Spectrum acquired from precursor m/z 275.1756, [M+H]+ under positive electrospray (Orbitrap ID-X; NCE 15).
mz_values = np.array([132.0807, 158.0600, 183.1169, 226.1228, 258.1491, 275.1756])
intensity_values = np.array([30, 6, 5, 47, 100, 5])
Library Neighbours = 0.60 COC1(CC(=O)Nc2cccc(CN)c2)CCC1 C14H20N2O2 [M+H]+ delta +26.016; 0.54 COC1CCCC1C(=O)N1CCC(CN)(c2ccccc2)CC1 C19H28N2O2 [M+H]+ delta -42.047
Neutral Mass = 274.1681
Candidate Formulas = C16H22N2O2 (+0.7 ppm), C9H22N8S (-1.8 ppm), C13H23FN2O3 (-3.5 ppm), C11H23ClN6 (+3.8 ppm)
Formula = C16H22N2O2
Smiles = COC1(CC(=O)NC2Cc3ccccc3C2N)CCC1
